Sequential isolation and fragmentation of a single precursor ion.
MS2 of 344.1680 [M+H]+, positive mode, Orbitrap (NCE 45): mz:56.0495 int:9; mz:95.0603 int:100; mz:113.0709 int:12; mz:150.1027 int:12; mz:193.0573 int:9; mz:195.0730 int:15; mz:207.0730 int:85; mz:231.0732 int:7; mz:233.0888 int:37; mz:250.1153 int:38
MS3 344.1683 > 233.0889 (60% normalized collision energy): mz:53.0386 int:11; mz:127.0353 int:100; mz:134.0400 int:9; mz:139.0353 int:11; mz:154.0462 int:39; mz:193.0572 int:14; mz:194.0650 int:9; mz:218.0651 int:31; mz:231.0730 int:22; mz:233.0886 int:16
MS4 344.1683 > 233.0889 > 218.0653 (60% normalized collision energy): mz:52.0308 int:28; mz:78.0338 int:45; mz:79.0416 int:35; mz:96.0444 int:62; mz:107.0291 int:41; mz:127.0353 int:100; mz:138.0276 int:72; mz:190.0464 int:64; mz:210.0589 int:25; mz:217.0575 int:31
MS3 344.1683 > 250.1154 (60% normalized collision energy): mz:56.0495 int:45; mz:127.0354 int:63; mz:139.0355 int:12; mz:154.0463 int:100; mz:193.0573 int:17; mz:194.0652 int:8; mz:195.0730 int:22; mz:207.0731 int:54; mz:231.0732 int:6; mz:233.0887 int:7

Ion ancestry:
C18H20F2N5+ -(C5H9N3)-> C13H11F2N2+ -(CH3)-> C12H8F2N2+
C18H20F2N5+ -(C5H6N2)-> C13H14F2N3+
FORMULA	C18H19F2N5
SMILES	Cc1cn[nH]c1CNC1CCc2nc(-c3ccc(F)cc3F)cn2C1
